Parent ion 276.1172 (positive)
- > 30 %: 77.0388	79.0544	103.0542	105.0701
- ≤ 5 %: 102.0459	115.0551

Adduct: [M+H]+
Neutral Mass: 275.1092
Formula: C14H17N3OS
Diagnostic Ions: 77.0388 = phenyl
Smiles: O=c1[nH]nc(SCC=CC)n1CCc1ccccc1
Instrument: Bruker timsTOF Pro 2
Collision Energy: 60 eV
Ccs: 159.3
